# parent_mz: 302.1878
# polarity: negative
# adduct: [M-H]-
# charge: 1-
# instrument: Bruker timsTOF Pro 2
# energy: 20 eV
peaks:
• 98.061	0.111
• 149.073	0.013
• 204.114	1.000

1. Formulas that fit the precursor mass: C17H25N3O2 (+1.3 ppm), C12H26ClN7 (+4.1 ppm), C14H29N3O2S (-9.8 ppm); 10 CHNOPSFCl formulas within 10 ppm
2. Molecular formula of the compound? C17H25N3O2
3. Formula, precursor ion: C17H24N3O2-
4. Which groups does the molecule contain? amide; alcohol; pyridine; pyrrolidine
5. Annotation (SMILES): O=C(CC1(O)CCCCC1)NC1CCN(c2ccccn2)C1
